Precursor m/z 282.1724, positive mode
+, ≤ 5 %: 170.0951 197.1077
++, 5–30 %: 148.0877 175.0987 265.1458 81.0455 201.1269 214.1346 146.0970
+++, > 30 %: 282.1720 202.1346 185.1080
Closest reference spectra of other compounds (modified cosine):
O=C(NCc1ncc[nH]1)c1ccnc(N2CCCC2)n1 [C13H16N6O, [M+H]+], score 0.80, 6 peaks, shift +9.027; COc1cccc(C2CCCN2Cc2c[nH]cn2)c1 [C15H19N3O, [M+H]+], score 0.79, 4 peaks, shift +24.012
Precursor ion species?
[M+H]+
Neutral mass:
281.1640
What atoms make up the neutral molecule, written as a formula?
C16H19N5
Which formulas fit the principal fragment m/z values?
265.1458 C16H17N4+, 202.1346 C12H16N3+, 185.1080 C12H13N2+, 175.0987 C9H11N4+, 81.0455 C4H5N2+
Structure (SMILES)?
CCc1c(NCc2cn[nH]c2)cnn1-c1ccccc1C
Instrument:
Bruker timsTOF Pro 2
CE:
20 eV
Collision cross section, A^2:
170.5
